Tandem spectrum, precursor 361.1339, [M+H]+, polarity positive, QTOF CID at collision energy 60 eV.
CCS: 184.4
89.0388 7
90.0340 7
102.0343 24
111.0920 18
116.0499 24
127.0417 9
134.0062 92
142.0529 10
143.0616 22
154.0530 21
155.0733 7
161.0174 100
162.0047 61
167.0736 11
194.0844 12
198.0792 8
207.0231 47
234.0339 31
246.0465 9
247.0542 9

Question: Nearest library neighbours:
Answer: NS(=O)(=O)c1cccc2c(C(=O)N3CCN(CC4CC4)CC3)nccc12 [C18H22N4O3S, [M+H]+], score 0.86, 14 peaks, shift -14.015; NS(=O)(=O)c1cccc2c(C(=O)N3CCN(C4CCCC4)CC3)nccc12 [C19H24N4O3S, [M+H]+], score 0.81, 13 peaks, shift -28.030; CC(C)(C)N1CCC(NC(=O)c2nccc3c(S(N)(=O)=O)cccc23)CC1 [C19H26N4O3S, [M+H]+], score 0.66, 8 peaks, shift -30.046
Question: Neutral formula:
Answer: C17H20N4O3S
Question: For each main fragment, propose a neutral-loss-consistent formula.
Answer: 247.0542 C12H11N2O2S+, 234.0339 C10H8N3O2S+, 161.0174 C8H5N2S+, 143.0616 C9H7N2+, 111.0920 C6H11N2+
Question: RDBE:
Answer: 10
Question: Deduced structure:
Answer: NS(=O)(=O)c1cccc2c(C(=O)N3CCN(C4CC4)CC3)nccc12
